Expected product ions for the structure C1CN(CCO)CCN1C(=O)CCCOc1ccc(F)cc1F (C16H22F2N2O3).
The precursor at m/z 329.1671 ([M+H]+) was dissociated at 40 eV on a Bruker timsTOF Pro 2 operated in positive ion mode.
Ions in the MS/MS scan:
# +++ (over 30%)
131.1189 [C6H15N2O+]
# ++ (5 to 30%)
69.0340 [C4H5O+] 88.0761 [C4H10NO+] 129.1030 [C6H13N2O+] 143.0310 [C7H5F2O+] 157.0464 [C8H7F2O+]
# + (up to 5%)
70.0656 [C4H8N+] 84.0683 [C4H8N2+] 84.0811 [C5H10N+] 86.0607 [C4H8NO+] 113.1083 [C6H13N2+] 129.0156 [C6H3F2O+] 199.1445 [C10H19N2O2+] 268.1143 [C14H16F2NO2+] 286.1250 [C14H18F2NO3+]
CCS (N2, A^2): 173.6
